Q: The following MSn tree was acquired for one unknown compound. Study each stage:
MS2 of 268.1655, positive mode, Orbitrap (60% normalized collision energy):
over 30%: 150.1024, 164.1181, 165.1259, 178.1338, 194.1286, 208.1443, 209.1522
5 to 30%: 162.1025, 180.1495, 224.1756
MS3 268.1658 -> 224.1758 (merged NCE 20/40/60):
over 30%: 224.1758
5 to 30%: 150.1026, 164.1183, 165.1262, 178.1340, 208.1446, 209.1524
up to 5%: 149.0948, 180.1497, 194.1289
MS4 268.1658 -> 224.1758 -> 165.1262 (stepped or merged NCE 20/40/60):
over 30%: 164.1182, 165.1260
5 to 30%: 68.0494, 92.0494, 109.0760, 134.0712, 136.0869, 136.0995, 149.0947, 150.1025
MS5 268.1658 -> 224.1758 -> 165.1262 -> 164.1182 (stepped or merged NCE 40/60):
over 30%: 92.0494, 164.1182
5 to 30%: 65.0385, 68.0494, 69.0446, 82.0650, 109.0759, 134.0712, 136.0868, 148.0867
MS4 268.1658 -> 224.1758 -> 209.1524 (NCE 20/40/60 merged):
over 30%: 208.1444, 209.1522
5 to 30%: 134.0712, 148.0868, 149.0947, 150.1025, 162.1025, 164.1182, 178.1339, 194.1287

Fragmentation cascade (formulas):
C13H22N3O3+ -(CO2)-> C12H22N3O+ -(C3H7O)-> C9H15N3+ -(H)-> C9H14N3+
C13H22N3O3+ -(CO2)-> C12H22N3O+ -(CH3)-> C11H19N3O+
Adduct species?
[M+H]+
Anyone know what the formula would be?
C13H21N3O3
Proposed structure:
CCN(CCO)c1cc(C(C)(C)C)nc(C(=O)O)n1
